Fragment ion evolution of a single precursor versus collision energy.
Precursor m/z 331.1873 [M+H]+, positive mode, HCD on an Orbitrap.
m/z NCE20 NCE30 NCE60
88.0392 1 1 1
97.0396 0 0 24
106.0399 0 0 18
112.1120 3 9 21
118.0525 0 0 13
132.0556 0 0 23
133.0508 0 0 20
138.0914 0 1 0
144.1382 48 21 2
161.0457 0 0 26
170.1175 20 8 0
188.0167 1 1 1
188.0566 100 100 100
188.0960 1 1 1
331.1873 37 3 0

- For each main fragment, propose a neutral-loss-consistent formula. 188.0566 C8H6N5O+, 170.1175 C9H16NO2+, 144.1382 C8H18NO+, 133.0508 C6H5N4+, 112.1120 C7H14N+, 97.0396 C4H5N2O+
- Which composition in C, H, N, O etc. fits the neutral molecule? C16H22N6O2
- Compound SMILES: COCC1(C)CCN(C(=O)Nc2cnn(-c3ncccn3)c2)CC1
